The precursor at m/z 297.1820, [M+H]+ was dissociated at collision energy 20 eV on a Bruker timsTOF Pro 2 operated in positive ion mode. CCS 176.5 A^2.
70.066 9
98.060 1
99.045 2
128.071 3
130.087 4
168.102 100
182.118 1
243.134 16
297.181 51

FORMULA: C15H24N2O4
FRAGMENTS: 243.134 C11H19N2O4+, 168.102 C9H14NO2+, 130.087 C6H12NO2+, 70.066 C4H8N+
RDBE: 5
GROUPS: carboxylic acid, amide, tertiary amine
SMILES: O=C(O)CN(CC1CC1)C1CC(NC(=O)C2CCOC2)C1
